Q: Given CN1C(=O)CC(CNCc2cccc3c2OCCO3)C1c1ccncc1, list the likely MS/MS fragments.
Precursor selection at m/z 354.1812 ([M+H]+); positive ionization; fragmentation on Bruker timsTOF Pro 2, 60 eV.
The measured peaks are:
strong (>30%): 149.060 77.039 105.034 91.055
medium (5-30%): 103.055 93.070 121.065 123.044
CCS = 185.1
